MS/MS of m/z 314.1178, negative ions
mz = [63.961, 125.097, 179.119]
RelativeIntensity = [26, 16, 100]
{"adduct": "[M-H]-", "formula": "C13H21N3O4S", "groups": "sulfonamide", "smiles": "Cc1onc(N)c1S(=O)(=O)NCC1CCOC2(CCC2)C1", "instrument": "Bruker timsTOF Pro 2", "collision_energy": "40 eV", "ccs": "173.7"}
